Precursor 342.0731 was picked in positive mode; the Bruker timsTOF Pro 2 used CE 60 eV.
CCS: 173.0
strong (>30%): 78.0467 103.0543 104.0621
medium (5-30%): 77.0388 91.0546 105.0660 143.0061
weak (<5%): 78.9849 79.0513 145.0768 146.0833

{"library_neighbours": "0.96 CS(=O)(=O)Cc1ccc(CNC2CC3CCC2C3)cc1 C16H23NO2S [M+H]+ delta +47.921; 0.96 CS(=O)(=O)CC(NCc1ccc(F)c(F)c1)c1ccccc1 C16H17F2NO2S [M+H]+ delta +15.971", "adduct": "[M+H]+", "neutral_mass": "341.0653", "formula": "C16H17ClFNO2S", "fragments": "104.0621 C8H8+; 103.0543 C8H7+; 78.0467 C6H6+", "diagnostic_ions": "91.0546 = benzyl/tropylium; 77.0388 = phenyl", "smiles": "CS(=O)(=O)CC(NCc1cccc(Cl)c1F)c1ccccc1", "name": "[(3-chloro-2-fluorophenyl)methyl](2-methanesulfonyl-1-phenylethyl)amine"}
